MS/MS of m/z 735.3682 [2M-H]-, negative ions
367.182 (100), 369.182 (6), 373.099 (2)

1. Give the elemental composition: C17H28N4O3S
2. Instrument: Bruker timsTOF Pro 2
3. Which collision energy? 20 eV
4. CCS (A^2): 267.6
